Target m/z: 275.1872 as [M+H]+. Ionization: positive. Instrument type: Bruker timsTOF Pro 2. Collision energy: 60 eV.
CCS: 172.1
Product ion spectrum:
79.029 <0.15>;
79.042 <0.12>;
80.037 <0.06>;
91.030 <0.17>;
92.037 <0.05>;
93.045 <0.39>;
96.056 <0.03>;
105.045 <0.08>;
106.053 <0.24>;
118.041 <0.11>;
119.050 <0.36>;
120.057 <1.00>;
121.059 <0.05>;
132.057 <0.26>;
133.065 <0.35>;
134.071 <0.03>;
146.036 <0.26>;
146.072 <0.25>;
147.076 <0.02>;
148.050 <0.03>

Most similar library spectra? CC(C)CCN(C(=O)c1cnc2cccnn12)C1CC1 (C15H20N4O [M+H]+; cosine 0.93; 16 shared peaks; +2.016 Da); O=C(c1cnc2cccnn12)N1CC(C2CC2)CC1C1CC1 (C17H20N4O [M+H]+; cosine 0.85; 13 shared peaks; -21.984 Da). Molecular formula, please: C15H22N4O. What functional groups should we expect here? amide; imidazole. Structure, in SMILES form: CCCCN(CCCC)C(=O)c1cnc2cccnn12.
